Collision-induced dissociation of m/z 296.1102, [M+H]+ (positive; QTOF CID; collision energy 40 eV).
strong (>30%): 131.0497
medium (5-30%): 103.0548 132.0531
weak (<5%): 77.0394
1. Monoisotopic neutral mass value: 295.1020
2. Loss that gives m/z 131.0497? C6H9F2NO2
3. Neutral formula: C15H15F2NO3
4. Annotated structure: O=C(O)C1CCN(Cc2coc3ccccc23)CC1(F)F
